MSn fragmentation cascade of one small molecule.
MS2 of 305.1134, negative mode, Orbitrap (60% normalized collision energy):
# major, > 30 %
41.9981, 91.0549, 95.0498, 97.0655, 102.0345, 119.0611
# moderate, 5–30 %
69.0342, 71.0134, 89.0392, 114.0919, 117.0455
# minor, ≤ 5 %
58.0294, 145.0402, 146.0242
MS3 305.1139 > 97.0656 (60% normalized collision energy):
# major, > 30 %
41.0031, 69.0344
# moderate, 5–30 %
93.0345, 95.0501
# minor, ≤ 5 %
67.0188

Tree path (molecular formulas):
C15H17N2O5- -(C9H8N2O4)-> C6H9O-
Identify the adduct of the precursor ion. [M-H]-
So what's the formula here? C15H18N2O5
Library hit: IDE1
Report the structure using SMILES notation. OC(=O)CCCCCC(=O)NN=Cc1ccccc1C(=O)O
